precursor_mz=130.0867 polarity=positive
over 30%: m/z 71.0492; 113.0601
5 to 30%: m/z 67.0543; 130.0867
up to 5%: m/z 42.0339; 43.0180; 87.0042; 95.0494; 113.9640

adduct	[M+H]+
candidate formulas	C6H11NO2 (+3.4 ppm)
formula	C6H11NO2
class	Carboxylic acids and derivatives / Amino acids, peptides, and analogues
smiles	C=CC(N)CCC(=O)O
name	vigabatrin
instrument	Orbitrap ID-X
collision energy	15% (normalized)
